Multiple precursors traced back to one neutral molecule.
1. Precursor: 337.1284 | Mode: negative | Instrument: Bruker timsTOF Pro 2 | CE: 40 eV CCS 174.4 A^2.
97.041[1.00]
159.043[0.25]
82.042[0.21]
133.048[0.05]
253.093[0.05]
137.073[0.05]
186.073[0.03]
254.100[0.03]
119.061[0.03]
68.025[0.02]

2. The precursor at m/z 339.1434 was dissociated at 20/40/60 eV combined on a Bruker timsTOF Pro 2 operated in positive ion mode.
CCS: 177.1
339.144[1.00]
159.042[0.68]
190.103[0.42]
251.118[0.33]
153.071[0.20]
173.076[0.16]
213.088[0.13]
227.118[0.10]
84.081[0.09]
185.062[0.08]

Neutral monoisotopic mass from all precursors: 338.1357 from 337.1284 as [M-H]-; 338.1361 from 339.1434 as [M+H]+.
formula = C16H17F3N4O
fragments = from the [M+H]+ precursor, 213.088 C12H12F3+; 173.076 C12H10F+; 159.042 C8H6F3+; 84.081 C5H10N+
smiles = O=C(Cn1ccnn1)NC1CCCC1c1ccccc1C(F)(F)F
